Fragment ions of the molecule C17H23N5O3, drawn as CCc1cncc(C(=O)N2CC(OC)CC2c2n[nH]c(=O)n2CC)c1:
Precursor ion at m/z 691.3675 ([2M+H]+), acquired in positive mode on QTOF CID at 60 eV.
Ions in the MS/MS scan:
#1 106.0664; 47 C7H8N+
#2 134.0610; 999 C8H8NO+
#3 140.0839; 53
#4 164.0824; 619 C8H10N3O+
#5 201.0972; 59
#6 207.1141; 293 C11H15N2O2+
#7 301.1544; 52
#8 314.1618; 283 C16H20N5O2+
#9 346.1894; 427 C17H24N5O3+
